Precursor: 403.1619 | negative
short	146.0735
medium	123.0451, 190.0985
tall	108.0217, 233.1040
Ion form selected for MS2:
[M+HCOO]-
What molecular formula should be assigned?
C18H22N4O4
Known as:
5-[3-(4-methoxyphenoxy)propanoyl]-1-methyl-1H,4H,5H,6H,7H-pyrazolo[4,3-c]pyridine-4-carboxamide
Structural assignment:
COc1ccc(OCCC(=O)N2CCc3c(cnn3C)C2C(N)=O)cc1
Instrument:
Bruker timsTOF Pro 2
Collision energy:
stepped 20/40/60 eV
Collision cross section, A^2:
193.4
